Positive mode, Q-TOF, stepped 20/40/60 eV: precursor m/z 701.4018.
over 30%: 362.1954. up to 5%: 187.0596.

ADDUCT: [2M+Na]+
NEUTRAL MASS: 339.2059
FORMULA: C19H25N5O
NAME: 1-[(1-methyl-1,2,3,4-tetrahydronaphthalen-1-yl)methyl]-3-{5H,6H,7H,8H-[1,2,4]triazolo[1,5-a]pyridin-8-yl}urea
SMILES: CC1(CNC(=O)NC2CCCn3ncnc32)CCCc2ccccc21
